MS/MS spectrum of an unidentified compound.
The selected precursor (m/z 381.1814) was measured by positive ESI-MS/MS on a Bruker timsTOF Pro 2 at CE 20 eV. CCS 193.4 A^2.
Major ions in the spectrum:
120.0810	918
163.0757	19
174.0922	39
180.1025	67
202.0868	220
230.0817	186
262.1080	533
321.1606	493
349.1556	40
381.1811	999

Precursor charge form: [M+H]+. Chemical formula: C22H24N2O4. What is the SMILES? COC(=O)C(Cc1ccccc1)NC(=O)C1CC(=O)N(c2ccc(C)cc2)C1. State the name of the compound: methyl 2-{[1-(4-methylphenyl)-5-oxopyrrolidin-3-yl]formamido}-3-phenylpropanoate.
